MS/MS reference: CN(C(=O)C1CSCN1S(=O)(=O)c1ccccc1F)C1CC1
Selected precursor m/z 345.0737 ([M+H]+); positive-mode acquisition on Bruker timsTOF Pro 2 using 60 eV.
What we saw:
mz: 74.0160 | rel_int: 7
mz: 75.0235 | rel_int: 16
mz: 83.0295 | rel_int: 2
mz: 84.0812 | rel_int: 2
mz: 86.0063 | rel_int: 18
mz: 95.0297 | rel_int: 100
mz: 111.0246 | rel_int: 4
mz: 115.0016 | rel_int: 3
mz: 123.0358 | rel_int: 10
mz: 142.9965 | rel_int: 5
mz: 158.9914 | rel_int: 7
